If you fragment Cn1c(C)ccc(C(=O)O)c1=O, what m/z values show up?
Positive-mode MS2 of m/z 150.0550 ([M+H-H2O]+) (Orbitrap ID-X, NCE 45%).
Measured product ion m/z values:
**5 to 30%** 67.054,79.041 [C5H5N+],94.065 [C6H8N+],125.047 [C6H7NO2+],138.055 [C7H8NO2+],150.055 [C8H8NO2+]
**over 30%** 53.038,56.049,65.038,92.049 [C6H6N+],110.060 [C6H8NO+]
